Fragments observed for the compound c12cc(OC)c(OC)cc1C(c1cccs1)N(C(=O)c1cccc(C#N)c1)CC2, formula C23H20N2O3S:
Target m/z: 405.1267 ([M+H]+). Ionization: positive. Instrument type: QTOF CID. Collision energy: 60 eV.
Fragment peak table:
big peaks, > 30 %: 102.0340 [C7H4N+]	130.0292 [C8H4NO+] | mid-size peaks, 5–30 %: 181.0648	182.0724	213.0373 [C13H9OS+] | small peaks, ≤ 5 %: 75.0227 [C6H3+]	97.0108 [C5H5S+]	131.0469	132.0573 [C9H8O+]	153.0704	160.0527 [C10H8O2+]	165.0693	183.0801	190.0860 [C11H12NO2+]	195.0799	211.0748
CCS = 199.0
